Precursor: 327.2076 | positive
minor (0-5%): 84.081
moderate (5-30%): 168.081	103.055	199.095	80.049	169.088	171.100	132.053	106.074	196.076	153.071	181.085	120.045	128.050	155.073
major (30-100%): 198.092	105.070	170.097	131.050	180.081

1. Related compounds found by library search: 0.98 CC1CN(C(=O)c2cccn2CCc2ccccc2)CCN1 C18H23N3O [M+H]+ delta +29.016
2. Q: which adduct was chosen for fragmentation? [M+H]+
3. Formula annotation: C20H26N2O2
4. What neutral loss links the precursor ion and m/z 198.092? C7H15NO
5. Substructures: amide, benzene ring, piperidine
6. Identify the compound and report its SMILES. CCOC1CCN(C(=O)c2cccn2CCc2ccccc2)CC1
7. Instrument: Bruker timsTOF Pro 2
8. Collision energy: 40 eV
9. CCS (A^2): 178.0
